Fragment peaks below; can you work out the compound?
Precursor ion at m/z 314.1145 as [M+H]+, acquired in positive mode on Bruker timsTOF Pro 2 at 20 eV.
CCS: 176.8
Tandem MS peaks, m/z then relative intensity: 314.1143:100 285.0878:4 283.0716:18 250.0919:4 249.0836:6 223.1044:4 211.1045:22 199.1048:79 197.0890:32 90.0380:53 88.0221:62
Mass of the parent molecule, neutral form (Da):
313.1060
Precursor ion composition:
C14H18F2N3OS+
Assign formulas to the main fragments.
283.0716 C13H13F2N2OS+; 249.0836 C13H11F2N2O+; 223.1044 C12H13F2N2+; 211.1045 C11H13F2N2+; 199.1048 C10H13F2N2+; 197.0890 C10H11F2N2+; 90.0380 C3H8NS+; 88.0221 C3H6NS+
Formula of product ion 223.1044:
C12H13F2N2+
What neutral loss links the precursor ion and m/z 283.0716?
CH5N
What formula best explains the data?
C14H17F2N3OS
RDB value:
7
What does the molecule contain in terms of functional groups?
amide; secondary amine; aniline nitrogen; thioether; benzene ring; piperazine; aryl fluoride
Structure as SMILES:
O=C(C1CSCN1)N1CCN(c2cc(F)ccc2F)CC1
